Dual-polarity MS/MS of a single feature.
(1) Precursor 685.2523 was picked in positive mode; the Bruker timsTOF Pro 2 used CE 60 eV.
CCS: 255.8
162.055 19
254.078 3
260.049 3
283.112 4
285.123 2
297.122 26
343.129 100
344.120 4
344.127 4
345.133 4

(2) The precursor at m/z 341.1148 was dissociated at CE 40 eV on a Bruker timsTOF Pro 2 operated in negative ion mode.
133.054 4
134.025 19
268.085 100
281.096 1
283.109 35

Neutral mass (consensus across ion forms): 342.1225 from 685.2523 as [2M+H]+, 342.1221 from 341.1148 as [M-H]-
{"formula": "C18H18N2O5", "fragments": "from the [2M+H]+ precursor, 343.129 C18H19N2O5+; 297.122 C17H17N2O3+; 162.055 C9H8NO2+", "smiles": "C(=O)(O)COc1ccc(N(C)C(=O)c2cc(C3CC3)[nH]c(=O)c2)cc1"}
